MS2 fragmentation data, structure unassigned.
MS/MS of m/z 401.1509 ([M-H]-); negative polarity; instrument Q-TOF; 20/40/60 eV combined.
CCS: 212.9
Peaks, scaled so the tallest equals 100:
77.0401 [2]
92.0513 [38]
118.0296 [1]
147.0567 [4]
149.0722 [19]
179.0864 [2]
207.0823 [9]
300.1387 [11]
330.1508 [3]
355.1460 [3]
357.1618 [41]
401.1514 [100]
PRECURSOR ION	C24H21N2O4-
FRAGMENTS	357.1618 C23H21N2O2-, 149.0722 C8H9N2O-, 92.0513 C6H6N-
FORMULA	C24H22N2O4
SMILES	O=C(O)CNC(=O)c1ccc(NC(=O)c2ccccc2CCc2ccccc2)cc1
NAME	2-({4-[2-(2-phenylethyl)benzamido]phenyl}formamido)acetic acid
